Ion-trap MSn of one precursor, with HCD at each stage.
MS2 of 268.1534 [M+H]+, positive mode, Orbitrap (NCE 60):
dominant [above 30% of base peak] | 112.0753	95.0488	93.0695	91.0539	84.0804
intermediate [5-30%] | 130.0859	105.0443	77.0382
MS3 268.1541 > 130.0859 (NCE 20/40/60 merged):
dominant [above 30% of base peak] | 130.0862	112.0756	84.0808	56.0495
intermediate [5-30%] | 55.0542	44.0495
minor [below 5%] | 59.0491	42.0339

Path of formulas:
C14H22NO4+ -(C8H10O2)-> C6H12NO2+
{"formula": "C14H21NO4", "smiles": "O=C(O)C1CCCN(C(=O)C2CC23CCOCC3)C1"}
